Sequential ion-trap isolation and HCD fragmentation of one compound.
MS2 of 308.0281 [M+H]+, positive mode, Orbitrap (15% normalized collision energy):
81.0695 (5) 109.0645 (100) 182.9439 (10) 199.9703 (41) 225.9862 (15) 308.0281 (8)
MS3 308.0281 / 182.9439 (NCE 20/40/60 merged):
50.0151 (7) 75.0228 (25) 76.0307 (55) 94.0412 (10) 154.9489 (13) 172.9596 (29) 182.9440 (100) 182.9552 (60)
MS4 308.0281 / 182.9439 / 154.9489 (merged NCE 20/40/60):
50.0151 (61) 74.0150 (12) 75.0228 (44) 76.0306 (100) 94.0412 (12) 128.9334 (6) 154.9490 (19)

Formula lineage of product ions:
C14H15BrNO2+, minus C7H11NO gives C7H4BrO+, minus CO gives C6H4Br+
Formula: C14H14BrNO2
Smiles: CC(Cc1ccoc1)NC(=O)c1cccc(Br)c1
